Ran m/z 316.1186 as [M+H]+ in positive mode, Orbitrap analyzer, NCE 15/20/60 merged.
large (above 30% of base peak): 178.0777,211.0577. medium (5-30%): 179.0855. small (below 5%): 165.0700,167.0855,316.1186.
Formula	C18H21NS2
Fragments	211.0577 C14H11S+; 179.0855 C14H11+; 178.0777 C14H10+
Smiles	CN(C)CCSC1c2ccccc2CSc2ccccc21
